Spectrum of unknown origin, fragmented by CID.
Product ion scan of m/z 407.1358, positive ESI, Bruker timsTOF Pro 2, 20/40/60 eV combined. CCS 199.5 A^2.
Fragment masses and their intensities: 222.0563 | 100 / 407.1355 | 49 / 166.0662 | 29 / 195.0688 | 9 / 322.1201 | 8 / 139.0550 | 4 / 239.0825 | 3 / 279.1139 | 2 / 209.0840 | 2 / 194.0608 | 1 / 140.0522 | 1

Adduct [M+H]+ -> M = 407.1358 - 1.0073 = 406.1285 Da
Of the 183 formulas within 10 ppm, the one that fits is C21H18N4O5 (+2.0 ppm, RDBE 15).
How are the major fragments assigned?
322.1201 C18H16N3O3+, loss of C3H3NO2
239.0825 C14H11N2O2+, loss of C7H8N2O3
222.0563 C14H8NO2+, loss of C7H11N3O3
166.0662 C12H8N+, loss of C9H11N3O5
Give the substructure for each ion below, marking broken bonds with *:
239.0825 *NC(=O)c1ccc2nc(-c3ccccc3)oc2c1
222.0563 *C(=O)c1ccc2nc(-c3ccccc3)oc2c1
Which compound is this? N-[3-(3-methyl-2,4,5-trioxoimidazolidin-1-yl)propyl]-2-phenyl-1,3-benzoxazole-6-carboxamide, C21H18N4O5, SMILES N1(C)C(=O)C(=O)N(CCCNC(=O)c2ccc3nc(-c4ccccc4)oc3c2)C1=O.
